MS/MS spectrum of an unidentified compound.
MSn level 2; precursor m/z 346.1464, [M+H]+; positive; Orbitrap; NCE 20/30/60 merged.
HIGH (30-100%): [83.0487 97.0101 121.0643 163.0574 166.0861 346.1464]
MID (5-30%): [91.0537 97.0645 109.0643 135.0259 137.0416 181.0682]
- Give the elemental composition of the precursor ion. C19H24NO3S+
- Fragment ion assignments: 166.0861 C9H12NO2+; 163.0574 C10H11S+; 121.0643 C8H9O+; 97.0101 C5H5S+; 83.0487 C5H7O+
- Identify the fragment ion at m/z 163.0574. C10H11S+
- So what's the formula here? C19H23NO3S
- Structure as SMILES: O1CCC(CNC(=O)COc2ccccc2C)(c2ccsc2)CC1
